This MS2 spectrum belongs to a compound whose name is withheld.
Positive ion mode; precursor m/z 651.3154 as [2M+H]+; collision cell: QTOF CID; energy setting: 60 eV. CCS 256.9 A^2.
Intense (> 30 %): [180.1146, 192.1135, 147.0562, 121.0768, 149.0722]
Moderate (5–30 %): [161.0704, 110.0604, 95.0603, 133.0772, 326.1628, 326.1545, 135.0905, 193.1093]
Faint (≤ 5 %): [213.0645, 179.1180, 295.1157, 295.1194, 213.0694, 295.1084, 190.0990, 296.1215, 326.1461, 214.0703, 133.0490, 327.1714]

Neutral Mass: 325.1539
Precursor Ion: C34H39N10O4+
Fragments: 192.1135 C10H14N3O+; 180.1146 C9H14N3O+; 147.0562 C8H7N2O+
Formula: C17H19N5O2
Rdbe: 11
Groups: lactam, benzene ring, pyrazole
Smiles: CN1C(=O)CC(CNc2nc3ccccc3o2)C1c1cnn(C)c1
Name: (4S,5R)-4-{[(1,3-benzoxazol-2-yl)amino]methyl}-1-methyl-5-(1-methyl-1H-pyrazol-4-yl)pyrrolidin-2-one
